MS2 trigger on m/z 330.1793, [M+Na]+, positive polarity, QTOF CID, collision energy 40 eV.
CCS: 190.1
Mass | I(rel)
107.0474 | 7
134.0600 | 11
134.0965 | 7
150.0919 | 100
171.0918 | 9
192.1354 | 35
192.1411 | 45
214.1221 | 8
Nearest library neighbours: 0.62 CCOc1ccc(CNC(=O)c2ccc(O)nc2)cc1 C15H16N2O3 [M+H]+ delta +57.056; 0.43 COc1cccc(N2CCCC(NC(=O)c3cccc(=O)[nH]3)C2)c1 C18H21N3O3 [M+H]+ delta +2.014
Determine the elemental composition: C16H25N3O3
Give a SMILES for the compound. c1(NC(C)C(=O)NC(=O)NCC)ccc(C)cc1OCCC
